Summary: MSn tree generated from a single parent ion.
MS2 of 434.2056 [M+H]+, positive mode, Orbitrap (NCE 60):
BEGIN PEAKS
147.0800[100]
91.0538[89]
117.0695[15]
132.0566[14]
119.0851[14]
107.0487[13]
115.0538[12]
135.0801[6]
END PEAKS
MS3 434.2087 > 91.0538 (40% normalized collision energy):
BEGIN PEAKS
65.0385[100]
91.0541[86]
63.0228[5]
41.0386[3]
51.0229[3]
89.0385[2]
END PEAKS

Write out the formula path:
C25H28N3O4+ -(C18H21N3O4)-> C7H7+
Elemental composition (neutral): C25H27N3O4. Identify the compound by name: 3-[5-(3-METHOXYPHENYL)-1,2,4-OXADIAZOL-3-YL]-1-[1-(4-METHOXYPHENYL)CYCLOPROPANECARBONYL]PIPERIDINE. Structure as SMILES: COc1ccc(C2(C(=O)N3CCCC(c4noc(-c5cccc(OC)c5)n4)C3)CC2)cc1.
